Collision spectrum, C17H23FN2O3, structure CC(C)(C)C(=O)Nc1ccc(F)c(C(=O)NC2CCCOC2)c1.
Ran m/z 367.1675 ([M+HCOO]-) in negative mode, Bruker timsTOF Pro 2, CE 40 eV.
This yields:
174.0922  6 | 194.0985  37 | 321.1622  100.
Ion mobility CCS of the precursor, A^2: 190.3
